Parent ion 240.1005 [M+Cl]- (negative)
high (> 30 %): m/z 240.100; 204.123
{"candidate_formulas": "C9H19NO4 (-1.5 ppm)", "formula": "C9H19NO4", "precursor_ion": "C9H19ClNO4-", "class": "Lipids and lipid-like molecules > Fatty Acyls > Fatty amides", "smiles": "CC(C)(CO)C(O)C(=O)NCCCO", "instrument": "Orbitrap ID-X", "collision_energy": "15% (normalized)"}
